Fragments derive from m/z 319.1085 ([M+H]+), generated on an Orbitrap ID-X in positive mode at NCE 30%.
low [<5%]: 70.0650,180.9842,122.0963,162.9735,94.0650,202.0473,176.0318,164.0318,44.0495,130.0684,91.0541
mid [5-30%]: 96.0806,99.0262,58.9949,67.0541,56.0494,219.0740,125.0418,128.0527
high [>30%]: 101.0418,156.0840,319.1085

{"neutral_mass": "318.1014", "precursor_ion": "C14H18F3N2OS+", "fragments": "156.0840 C8H14NS+, 101.0418 C5H9S+, 99.0262 C5H7S+, 96.0806 C6H10N+, 58.9949 C2H3S+", "formula": "C14H17F3N2OS", "rdbe": "6", "groups": "tertiary amine, thioether, pyridine, trifluoromethyl", "smiles": "c1(C(F)(F)F)cc(OC2CN(C3CCSCC3)C2)ccn1"}
